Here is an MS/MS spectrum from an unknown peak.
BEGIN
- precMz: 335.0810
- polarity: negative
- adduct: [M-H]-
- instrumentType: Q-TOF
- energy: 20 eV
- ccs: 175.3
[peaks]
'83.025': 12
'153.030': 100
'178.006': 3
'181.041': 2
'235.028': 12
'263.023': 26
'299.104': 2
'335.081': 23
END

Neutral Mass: 336.0877
Precursor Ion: C16H16ClN2O4-
Fragments: 263.023 C12H8ClN2O3-; 235.028 C11H8ClN2O2-; 178.006 C9H5ClNO-; 153.030 C6H5N2O3-; 83.025 C3H3N2O-
Formula: C16H17ClN2O4
Rdbe: 9
Groups: amide; imide; benzene ring; aryl chloride
Smiles: CN1C(=O)CC(NC(=O)c2c(Cl)cccc2OCC2CC2)C1=O
